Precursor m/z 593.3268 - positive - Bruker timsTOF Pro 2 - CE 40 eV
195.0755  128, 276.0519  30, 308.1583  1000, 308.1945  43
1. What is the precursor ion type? [2M+Na]+
2. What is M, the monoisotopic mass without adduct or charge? 285.1689
3. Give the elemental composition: C13H23N3O4
4. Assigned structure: CC(C)CC(NC(=O)C1CCCN(C(N)=O)C1)C(=O)O
